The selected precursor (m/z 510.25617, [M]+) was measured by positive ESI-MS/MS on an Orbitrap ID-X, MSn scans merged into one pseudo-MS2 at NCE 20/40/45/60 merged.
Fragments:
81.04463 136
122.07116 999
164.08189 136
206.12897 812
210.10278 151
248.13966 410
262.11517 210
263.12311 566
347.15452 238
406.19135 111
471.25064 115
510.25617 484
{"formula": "C27H32F2N6O2", "fragments": "262.11517 C14H14F2N3+; 248.13966 C13H18N3O2+; 206.12897 C11H16N3O+", "smiles": "C1(n2nc(N3CCCc4cc(-c5cnn(C)c5)c(C(F)F)cc43)c3c2CCN(C(C)=O)C3)CCOCC1"}
